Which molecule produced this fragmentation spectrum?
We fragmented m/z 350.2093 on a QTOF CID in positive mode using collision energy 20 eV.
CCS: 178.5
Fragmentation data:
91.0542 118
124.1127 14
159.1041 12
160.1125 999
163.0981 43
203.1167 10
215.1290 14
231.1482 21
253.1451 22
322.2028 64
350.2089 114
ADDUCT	[M+H]+
FORMULA	C19H23N7
SMILES	c1(CN2CCCC2C2CCCN2c2ccc3nnnn3n2)ccccc1
